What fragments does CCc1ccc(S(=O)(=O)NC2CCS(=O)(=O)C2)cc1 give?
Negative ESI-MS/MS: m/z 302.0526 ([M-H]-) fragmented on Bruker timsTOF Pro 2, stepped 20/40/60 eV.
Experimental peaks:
minor, up to 5% | 120.0819
intermediate, 5 to 30% | 210.0598; 184.0441; 238.0906; 169.0329
dominant, over 30% | 302.0531; 78.9859; 63.9627
CCS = 169.4
